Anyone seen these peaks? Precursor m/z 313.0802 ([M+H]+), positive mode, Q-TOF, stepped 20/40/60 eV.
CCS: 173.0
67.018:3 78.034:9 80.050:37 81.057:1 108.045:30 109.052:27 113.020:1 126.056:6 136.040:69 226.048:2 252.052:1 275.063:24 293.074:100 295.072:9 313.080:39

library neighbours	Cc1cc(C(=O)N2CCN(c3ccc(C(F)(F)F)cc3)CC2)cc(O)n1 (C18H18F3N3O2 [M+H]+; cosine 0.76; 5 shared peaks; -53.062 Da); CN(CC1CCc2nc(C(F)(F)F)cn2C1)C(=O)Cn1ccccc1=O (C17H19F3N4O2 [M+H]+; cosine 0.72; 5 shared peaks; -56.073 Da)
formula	C14H11F3N2O3
precursor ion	C14H12F3N2O3+
fragments	293.074 C14H11F2N2O3+, 109.052 C6H7NO+, 108.045 C6H6NO+, 80.050 C5H6N+, 78.034 C5H4N+
groups	amide, phenol, benzene ring, pyridine, trifluoromethyl
name	N-[2-hydroxy-5-(trifluoromethyl)phenyl]-1-methyl-2-oxo-1,2-dihydropyridine-4-carboxamide
smiles	c1(C(F)(F)F)ccc(O)c(NC(=O)c2ccn(C)c(=O)c2)c1
